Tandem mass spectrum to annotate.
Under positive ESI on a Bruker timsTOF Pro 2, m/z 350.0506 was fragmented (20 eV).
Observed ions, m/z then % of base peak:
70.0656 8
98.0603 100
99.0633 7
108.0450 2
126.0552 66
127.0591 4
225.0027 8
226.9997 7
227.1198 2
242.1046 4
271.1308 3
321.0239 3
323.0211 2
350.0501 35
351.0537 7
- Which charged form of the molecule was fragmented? [M+H]+
- Neutral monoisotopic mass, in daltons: 349.0426
- The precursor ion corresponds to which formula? C15H17BrN3O2+
- Key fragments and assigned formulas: 242.1046 C14H14N2O2+, 225.0027 C9H10BrN2+, 98.0603 C5H8NO+, 70.0656 C4H8N+
- From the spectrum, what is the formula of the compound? C15H16BrN3O2
- Rings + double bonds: 9
- Which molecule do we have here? 5-[3-(4-bromo-3,5-dimethylphenyl)-1,2,4-oxadiazol-5-yl]piperidin-2-one
- Enter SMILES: Cc1cc(-c2noc(C3CCC(=O)NC3)n2)cc(C)c1Br
